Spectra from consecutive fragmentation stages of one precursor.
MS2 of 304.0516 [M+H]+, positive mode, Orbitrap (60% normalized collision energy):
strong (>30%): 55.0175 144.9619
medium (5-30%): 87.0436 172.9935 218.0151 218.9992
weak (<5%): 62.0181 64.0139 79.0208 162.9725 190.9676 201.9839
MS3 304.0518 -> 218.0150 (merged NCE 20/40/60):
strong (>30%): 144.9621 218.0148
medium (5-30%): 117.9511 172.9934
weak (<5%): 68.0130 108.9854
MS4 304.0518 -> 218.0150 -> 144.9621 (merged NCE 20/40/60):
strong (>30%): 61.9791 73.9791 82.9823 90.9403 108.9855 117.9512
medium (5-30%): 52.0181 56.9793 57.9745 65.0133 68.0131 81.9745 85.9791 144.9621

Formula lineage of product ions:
C11H15ClN3O3S+ -(C4H6O2)-> C7H9ClN3OS+ -(C3H7NO)-> C4H2ClN2S+
Give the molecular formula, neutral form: C11H14ClN3O3S. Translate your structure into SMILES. S(CC)c1ncc(Cl)c(C(=O)NCCC(=O)OC)n1.
